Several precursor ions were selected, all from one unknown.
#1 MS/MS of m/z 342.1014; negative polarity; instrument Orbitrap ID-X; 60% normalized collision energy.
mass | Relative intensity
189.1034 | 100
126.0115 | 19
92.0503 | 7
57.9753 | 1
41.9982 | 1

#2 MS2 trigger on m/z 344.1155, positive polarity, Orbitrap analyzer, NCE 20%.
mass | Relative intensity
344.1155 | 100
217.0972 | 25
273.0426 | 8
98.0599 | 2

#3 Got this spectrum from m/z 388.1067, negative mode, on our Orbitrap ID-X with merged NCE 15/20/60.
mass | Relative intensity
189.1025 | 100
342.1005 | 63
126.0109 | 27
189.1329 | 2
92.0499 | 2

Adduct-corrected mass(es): 343.1087 from 342.1014 as [M-H]-; 343.1082 from 344.1155 as [M+H]+; 343.1085 from 388.1067 as [M+HCOO]-.
Question: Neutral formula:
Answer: C18H18ClN3O2
Question: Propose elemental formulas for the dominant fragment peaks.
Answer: from the [M+H]+ precursor, 273.0426 C14H10ClN2O2+; 217.0972 C12H13N2O2+
Question: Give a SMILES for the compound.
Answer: O=C(Nc1ccc(C(=O)N2CCCC2)cc1)Nc1cccc(Cl)c1
Question: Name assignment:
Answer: N-(3-chlorophenyl)-N'-[4-(1-pyrrolidinylcarbonyl)phenyl]urea
